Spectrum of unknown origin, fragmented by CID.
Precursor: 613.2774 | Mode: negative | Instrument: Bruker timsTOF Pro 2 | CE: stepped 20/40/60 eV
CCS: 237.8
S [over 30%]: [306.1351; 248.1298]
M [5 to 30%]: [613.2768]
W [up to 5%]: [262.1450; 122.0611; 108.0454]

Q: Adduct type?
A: [2M-H]-
Q: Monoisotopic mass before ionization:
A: 307.1420
Q: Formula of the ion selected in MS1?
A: C32H41N2O10-
Q: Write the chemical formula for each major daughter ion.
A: 306.1351 C16H20NO5-; 262.1450 C15H20NO3-; 248.1298 C14H18NO3-
Q: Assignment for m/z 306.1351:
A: C16H20NO5-
Q: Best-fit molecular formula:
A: C16H21NO5
Q: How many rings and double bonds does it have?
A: 7
Q: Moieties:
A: carboxylic acid, amide, benzene ring
Q: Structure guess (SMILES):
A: CC(C(=O)Nc1cccc(OCC(=O)O)c1)C1CCOCC1
